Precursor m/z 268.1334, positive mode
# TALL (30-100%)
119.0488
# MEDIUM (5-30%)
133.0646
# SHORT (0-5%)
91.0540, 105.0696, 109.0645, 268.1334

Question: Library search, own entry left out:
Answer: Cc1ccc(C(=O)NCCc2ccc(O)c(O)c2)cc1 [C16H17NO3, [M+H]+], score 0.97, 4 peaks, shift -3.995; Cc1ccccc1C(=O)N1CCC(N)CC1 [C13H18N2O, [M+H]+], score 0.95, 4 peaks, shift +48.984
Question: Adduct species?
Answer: [M+H]+
Question: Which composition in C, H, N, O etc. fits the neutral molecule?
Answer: C17H17NO2
Question: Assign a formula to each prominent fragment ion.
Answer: 133.0646 C9H9O+; 119.0488 C8H7O+
Question: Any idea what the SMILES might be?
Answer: Cc1cccc(C(=O)NC2COc3ccccc3C2)c1
Question: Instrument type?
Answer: Orbitrap ID-X
Question: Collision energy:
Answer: NCE 30
